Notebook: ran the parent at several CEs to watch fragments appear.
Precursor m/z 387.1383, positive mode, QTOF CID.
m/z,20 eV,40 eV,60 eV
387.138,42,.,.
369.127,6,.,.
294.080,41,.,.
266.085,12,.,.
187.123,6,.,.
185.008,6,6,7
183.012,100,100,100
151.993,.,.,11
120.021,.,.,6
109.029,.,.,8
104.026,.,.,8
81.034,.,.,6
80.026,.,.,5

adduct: [M+H]+
fragments: 294.080 C14H16NO4S+; 266.085 C13H16NO3S+; 183.012 C8H7O3S+; 151.993 C7H4O2S+
formula: C20H22N2O4S
smiles: CS(=O)(=O)c1ccccc1C(=O)N1CCCC(C(=O)Nc2ccccc2)C1
